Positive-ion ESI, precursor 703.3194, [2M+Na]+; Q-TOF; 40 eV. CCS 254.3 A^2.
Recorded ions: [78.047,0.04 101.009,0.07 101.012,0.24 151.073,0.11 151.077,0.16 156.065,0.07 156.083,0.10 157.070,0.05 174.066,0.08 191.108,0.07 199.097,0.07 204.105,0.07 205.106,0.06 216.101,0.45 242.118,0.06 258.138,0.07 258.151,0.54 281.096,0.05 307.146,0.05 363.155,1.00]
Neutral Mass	340.1648
Precursor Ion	C34H40N12NaO4+
Fragments	363.155 C17H20N6NaO2+, 151.077 C9H11O2+, 78.047 C6H6+
Formula	C17H20N6O2
Rdbe	11
Groups	methoxy; aniline nitrogen; benzene ring
Smiles	COc1ccc(CN(CC2CC2)c2ccc3nnnn3n2)c(OC)c1
